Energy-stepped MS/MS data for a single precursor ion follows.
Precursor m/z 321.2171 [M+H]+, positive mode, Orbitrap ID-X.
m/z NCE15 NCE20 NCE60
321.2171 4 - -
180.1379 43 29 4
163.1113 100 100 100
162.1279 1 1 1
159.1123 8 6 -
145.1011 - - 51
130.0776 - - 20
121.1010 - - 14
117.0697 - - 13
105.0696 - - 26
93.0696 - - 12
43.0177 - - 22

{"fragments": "180.1379 C11H18NO+, 163.1113 C11H15O+, 145.1011 C11H13+, 130.0776 C10H10+, 121.1010 C9H13+, 117.0697 C9H9+, 105.0696 C8H9+, 93.0696 C7H9+", "formula": "C18H28N2O3", "smiles": "Cc1cc2c(o1)CC(C)(C)CC2NC(=O)NC1CCC(O)CC1"}
